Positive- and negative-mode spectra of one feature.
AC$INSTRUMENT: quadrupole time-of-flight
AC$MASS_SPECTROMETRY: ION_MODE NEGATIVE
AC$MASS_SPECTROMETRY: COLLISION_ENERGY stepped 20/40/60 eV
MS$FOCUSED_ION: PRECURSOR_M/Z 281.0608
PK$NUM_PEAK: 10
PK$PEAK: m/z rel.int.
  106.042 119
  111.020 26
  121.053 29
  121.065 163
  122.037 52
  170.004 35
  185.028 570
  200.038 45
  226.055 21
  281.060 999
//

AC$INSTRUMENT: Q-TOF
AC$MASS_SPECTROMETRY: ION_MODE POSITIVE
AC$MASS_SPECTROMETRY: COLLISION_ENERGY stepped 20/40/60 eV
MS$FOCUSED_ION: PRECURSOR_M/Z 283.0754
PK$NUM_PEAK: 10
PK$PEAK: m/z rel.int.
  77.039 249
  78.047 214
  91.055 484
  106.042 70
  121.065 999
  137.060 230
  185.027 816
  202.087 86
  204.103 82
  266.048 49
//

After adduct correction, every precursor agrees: 282.0681 from 281.0608 as [M-H]-; 282.0681 from 283.0754 as [M+H]+.
Formula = C12H14N2O4S
Fragments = from the [M-H]- precursor, 200.038 C8H10NO3S-, 185.028 C8H9O3S-, 170.004 C7H6O3S-, 121.065 C8H9O-, 106.042 C7H6O-
Smiles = COc1ccc(S(=O)(=O)NCc2cocn2)c(C)c1
Name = 4-methoxy-2-methyl-N-[(1,3-oxazol-4-yl)methyl]benzene-1-sulfonamide
